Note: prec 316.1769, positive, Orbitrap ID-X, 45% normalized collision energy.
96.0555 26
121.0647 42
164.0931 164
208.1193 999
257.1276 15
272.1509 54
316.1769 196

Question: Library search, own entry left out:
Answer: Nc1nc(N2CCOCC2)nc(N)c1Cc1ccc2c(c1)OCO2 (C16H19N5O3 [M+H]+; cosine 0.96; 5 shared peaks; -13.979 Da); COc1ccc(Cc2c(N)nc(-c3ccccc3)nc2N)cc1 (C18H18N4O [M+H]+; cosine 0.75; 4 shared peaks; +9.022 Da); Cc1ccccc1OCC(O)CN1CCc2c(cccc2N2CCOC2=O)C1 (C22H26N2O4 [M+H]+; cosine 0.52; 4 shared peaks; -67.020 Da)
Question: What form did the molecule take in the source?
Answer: [M+H]+
Question: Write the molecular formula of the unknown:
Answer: C16H21N5O2
Question: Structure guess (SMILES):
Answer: COc1ccc(Cc2c(N)nc(N3CCOCC3)nc2N)cc1
